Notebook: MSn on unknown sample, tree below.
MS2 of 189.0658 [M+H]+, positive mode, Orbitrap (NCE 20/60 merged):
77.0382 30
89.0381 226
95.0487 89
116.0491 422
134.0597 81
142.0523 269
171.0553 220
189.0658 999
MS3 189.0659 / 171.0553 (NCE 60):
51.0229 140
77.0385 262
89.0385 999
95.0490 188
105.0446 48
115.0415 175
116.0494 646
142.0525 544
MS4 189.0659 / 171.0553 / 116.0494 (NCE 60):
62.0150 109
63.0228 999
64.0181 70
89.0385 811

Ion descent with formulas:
C10H9N2O2+, minus H2O gives C10H7N2O+, minus C2HNO gives C8H6N+
1. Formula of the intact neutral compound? C10H8N2O2
2. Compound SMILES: c1ccc(-n2ccc(C(=O)O)n2)cc1
